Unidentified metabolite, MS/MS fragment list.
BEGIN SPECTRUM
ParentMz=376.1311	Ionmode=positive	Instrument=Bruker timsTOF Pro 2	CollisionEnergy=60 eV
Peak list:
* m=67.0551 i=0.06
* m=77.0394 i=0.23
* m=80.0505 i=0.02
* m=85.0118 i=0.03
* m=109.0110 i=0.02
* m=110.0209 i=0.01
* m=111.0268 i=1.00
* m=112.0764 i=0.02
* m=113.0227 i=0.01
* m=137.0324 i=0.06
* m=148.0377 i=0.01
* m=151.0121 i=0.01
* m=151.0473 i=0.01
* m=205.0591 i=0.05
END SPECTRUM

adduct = [M+H]+
formula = C16H20F3N3O2S
smiles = COC1(c2nc(CC(F)(F)F)no2)CCN(CCc2cccs2)CC1
name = 4-methoxy-1-[2-(thiophen-2-yl)ethyl]-4-[3-(2,2,2-trifluoroethyl)-1,2,4-oxadiazol-5-yl]piperidine
